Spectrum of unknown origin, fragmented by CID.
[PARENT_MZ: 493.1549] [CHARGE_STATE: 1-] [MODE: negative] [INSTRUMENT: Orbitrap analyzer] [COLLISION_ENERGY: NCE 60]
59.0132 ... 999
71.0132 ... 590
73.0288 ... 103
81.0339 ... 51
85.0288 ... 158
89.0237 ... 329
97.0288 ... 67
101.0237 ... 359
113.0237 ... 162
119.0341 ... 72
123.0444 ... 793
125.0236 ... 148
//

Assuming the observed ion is [M+HCOO]-, M is 493.1549 - 44.9982 = 448.1567 Da.
Formula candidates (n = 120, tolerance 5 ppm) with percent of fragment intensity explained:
C20H29FO8S 0.0 ppm, 100%
C16H20N10O6 -0.1 ppm, 100%
C18H31F3O5S2 +0.4 ppm, 100%
C25H30Cl2O3 -1.1 ppm, 100%
C19H28O12 -3.1 ppm, 100%
Candidate C19H28O12 preferred (-3.1 ppm, RDBE 6); candidates such as C16H20N10O6 achieve the same coverage only with more heteroatom kinds.
Assigned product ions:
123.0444 C7H7O2-, loss of C13H22O12
101.0237 C4H5O3-, loss of C16H24O11
89.0237 C3H5O3-, loss of C17H24O11
71.0132 C3H3O2-, loss of C17H26O12
59.0132 C2H3O2-, loss of C18H26O12; acetate or sugar cross-ring ion
Compound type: Organic oxygen compounds / Organooxygen compounds
Taxa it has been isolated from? Curculigo orchioides, Curculigo breviscapa
Identified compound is Orcinol gentiobioside; C19H28O12; Cc1cc(O)cc(OC2OC(COC3OC(CO)C(O)C(O)C3O)C(O)C(O)C2O)c1
